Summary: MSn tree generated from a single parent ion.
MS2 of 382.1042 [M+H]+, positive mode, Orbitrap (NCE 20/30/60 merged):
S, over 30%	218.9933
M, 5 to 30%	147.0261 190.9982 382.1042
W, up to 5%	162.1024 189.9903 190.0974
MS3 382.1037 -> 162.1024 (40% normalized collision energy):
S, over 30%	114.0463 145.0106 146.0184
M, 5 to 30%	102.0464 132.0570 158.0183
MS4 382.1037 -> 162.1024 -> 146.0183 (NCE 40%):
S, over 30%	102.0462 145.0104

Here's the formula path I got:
C20H20N3OS2+ -(C11H8OS2)-> C9H12N3+
FORMULA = C20H19N3OS2
SMILES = O=C(c1cc2c(s1)-c1ccsc1CC2)N1CCN(c2ccccn2)CC1
